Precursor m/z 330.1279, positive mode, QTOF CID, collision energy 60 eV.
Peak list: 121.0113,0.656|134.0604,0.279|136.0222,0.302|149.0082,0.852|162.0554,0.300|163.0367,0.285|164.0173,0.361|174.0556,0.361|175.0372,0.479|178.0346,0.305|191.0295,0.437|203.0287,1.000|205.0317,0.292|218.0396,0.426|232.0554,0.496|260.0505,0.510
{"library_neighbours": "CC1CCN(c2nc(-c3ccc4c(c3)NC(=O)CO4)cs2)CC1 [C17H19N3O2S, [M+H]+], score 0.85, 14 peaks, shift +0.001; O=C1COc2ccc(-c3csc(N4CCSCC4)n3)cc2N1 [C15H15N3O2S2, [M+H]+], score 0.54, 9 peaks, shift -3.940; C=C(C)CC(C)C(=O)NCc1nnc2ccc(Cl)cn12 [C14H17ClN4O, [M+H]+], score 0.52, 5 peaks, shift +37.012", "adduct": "[M+H]+", "candidate_formulas": "C11H25Cl2N5S (-0.5 ppm), C14H20FN3O3S (-1.0 ppm), C12H14F3N7O (-1.7 ppm), C17H19N3O2S (+2.5 ppm), C12H20ClN7S (+5.1 ppm); 56 CHNOPSFCl formulas within 10 ppm", "formula": "C17H19N3O2S", "precursor_ion": "C17H20N3O2S+", "smiles": "c12ccc(-c3csc(N4CCCC(C)C4)n3)cc1NC(=O)CO2", "name": "6-[2-(3-methylpiperidin-1-yl)-1,3-thiazol-4-yl]-3,4-dihydro-2H-1,4-benzoxazin-3-one"}
